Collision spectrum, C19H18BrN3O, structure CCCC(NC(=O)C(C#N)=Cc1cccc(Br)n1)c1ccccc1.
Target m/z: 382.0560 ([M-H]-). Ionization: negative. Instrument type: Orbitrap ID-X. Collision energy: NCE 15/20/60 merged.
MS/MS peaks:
Strong [> 30 %]: 78.9184	206.9558
